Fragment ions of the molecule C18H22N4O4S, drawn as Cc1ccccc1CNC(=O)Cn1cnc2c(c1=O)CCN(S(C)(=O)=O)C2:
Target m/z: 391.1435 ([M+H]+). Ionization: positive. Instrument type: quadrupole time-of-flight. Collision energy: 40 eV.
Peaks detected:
{"peak_list": {"77.0392": [5, "C6H5+"], "79.0545": [4, "C6H7+"], "103.0552": [3, "C8H7+"], "105.0705": [100, "C8H9+"], "107.0606": [4, "C6H7N2+"], "134.0724": [5, "C7H8N3+"], "162.0667": [48, "C8H8N3O+"], "164.0820": [5, "C8H10N3O+"], "190.0616": [59, "C9H8N3O2+"], "214.0649": 8, "242.0592": [15, "C9H12N3O3S+"], "270.0547": 19}}
